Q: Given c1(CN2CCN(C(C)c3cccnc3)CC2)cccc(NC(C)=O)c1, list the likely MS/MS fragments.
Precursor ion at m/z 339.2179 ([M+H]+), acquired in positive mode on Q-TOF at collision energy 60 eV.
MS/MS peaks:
(77.0391 147) C6H5+,
(78.0341 137) C5H4N+,
(79.0547 143) C6H7+,
(80.0498 30) C5H6N+,
(84.0688 24) C4H8N2+,
(106.0657 999) C7H8N+,
(107.0494 31),
(108.0816 26) C7H10N+,
(148.0764 250) C9H10NO+,
(191.1183 24) C11H15N2O+
